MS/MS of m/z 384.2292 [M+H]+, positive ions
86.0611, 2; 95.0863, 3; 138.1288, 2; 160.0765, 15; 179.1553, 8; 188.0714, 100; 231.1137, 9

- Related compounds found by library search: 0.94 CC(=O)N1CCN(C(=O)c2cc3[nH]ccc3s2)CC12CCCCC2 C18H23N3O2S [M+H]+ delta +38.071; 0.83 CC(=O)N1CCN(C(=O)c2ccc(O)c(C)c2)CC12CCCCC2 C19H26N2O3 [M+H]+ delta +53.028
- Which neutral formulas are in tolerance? C19H30FN3O4 (-0.3 ppm), C13H31FN7O3P (+2.4 ppm), C22H29N3O3 (+2.7 ppm), C22H29F4N (-4.4 ppm); 46 CHNOPSFCl formulas within 10 ppm
- Which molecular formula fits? C22H29N3O3
- Which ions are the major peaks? 231.1137 C13H15N2O2+; 188.0714 C11H10NO2+; 179.1553 C11H19N2+; 160.0765 C10H10NO+; 95.0863 C7H11+
- What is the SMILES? CC(=O)N1CCN(C(=O)c2ccc3c(c2)NC(=O)C3(C)C)CC12CCCCC2
- MS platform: Bruker timsTOF Pro 2
- Energy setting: 40 eV
- CCS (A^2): 197.9
